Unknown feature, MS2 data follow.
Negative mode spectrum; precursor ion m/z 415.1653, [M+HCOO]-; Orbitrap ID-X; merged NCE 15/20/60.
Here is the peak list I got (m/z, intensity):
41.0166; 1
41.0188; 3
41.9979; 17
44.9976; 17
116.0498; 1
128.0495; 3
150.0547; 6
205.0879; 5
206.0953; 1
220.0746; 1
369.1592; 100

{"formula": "C24H22N2O2", "groups": "amide; methoxy; benzene ring; indole", "smiles": "COc1ccc(C(=O)NCC(c2ccccc2)c2c[nH]c3ccccc23)cc1", "name": "N-[2-(1H-indol-3-yl)-2-phenylethyl]-4-methoxybenzamide"}
